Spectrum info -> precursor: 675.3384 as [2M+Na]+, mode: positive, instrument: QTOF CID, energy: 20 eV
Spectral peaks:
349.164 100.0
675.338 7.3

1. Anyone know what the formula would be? C18H22N4O2
2. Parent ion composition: C36H44N8NaO4+
